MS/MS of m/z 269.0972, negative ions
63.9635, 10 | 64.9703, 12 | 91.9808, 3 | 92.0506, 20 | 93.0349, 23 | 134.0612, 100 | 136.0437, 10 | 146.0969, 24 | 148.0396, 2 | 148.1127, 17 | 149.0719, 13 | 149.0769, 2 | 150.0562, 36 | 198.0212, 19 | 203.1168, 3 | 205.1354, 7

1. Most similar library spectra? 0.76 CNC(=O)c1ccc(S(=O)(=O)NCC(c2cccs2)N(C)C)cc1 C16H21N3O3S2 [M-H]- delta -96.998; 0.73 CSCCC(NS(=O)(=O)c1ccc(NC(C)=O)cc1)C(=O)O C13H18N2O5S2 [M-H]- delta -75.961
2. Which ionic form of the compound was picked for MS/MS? [M-H]-
3. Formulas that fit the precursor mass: C12H18N2O3S (+2.5 ppm), C10H23O4PS (-3.7 ppm), C8H17F2N4O2P (-4.6 ppm), C9H17ClF2N4O (-5.3 ppm), C12H18F4S (-7.6 ppm); 27 CHNOPSFCl formulas within 10 ppm
4. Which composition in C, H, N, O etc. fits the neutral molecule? C12H18N2O3S
5. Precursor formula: C12H17N2O3S-
6. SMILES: CNC(=O)c1ccc(S(=O)(=O)NCC(C)C)cc1
7. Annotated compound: N-methyl-4-[(2-methylpropyl)sulfamoyl]benzamide
8. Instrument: Bruker timsTOF Pro 2
9. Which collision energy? 40 eV
10. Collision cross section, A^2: 167.4
